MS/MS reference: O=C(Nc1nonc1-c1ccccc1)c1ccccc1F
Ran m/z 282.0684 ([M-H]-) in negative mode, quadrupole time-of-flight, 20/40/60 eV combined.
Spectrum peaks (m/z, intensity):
75.0233 10 C6H3-
95.0294 25 C6H4F-
107.0296 5 C7H4F-
115.0292 12 C7H3N2-
135.0358 15
143.0244 3 C8H3N2O-
163.0315 97
179.0260 100
282.0685 35 C15H9FN3O2-
